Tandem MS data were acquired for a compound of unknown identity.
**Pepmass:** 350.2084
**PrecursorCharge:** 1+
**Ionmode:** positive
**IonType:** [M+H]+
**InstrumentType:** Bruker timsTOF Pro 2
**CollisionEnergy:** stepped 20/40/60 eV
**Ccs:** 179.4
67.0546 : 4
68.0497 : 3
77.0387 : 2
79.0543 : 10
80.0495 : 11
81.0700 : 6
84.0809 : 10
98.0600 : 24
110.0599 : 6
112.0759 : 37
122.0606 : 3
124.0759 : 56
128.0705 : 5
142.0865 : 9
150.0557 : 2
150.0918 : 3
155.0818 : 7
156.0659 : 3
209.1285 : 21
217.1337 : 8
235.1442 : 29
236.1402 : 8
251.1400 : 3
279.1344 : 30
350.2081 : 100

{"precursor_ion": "C18H28N3O4+", "fragments": "279.1344 C14H19N2O4+; 235.1442 C13H19N2O2+; 209.1285 C11H17N2O2+; 124.0759 C7H10NO+; 112.0759 C6H10NO+; 98.0600 C5H8NO+; 84.0809 C5H10N+; 80.0495 C5H6N+", "diagnostic_ions": "84.0809 = tetrahydropyridinium (piperidine type)", "formula": "C18H27N3O4", "groups": "carboxylic acid; amide; urea; piperidine; pyrrolidine", "smiles": "O=C(O)C1CC2CCC1N2C(=O)C1CCN(C(=O)N2CCCC2)CC1", "name": "7-[1-(pyrrolidine-1-carbonyl)piperidine-4-carbonyl]-7-azabicyclo[2.2.1]heptane-2-carboxylic acid"}
